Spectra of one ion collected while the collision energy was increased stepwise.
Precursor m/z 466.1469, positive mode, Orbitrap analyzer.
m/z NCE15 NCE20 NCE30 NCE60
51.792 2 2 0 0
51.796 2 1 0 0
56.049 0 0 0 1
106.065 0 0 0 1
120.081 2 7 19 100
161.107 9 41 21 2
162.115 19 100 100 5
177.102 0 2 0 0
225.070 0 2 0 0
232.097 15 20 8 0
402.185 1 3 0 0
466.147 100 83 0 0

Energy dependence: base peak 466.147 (C21H28N3O5S2+) at low CE -> 120.081 (C8H10N+) at high CE.
- Fragmented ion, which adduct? [M+H]+
- Can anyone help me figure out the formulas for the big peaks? 162.115 C10H14N2+; 161.107 C10H13N2+; 120.081 C8H10N+
- Assigned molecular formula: C21H27N3O5S2
- What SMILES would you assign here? COc1ccc(N2CCCCS2(=O)=O)cc1S(=O)(=O)N1CCN(c2ccccc2)CC1
